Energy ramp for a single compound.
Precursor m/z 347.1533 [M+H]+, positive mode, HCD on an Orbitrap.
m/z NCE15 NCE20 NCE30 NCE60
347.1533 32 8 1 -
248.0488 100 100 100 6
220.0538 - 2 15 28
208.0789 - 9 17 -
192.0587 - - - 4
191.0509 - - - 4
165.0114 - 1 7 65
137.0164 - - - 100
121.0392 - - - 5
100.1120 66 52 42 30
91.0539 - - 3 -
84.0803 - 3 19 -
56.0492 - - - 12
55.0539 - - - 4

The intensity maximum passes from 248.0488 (C11H10N3O2S+) at low energy to 137.0164 (C6H5N2S+) at high energy.
{"formula": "C17H22N4O2S", "smiles": "c1coc(C(c2sc3nc(CC)nn3c2O)N2CCCC(C)C2)c1"}
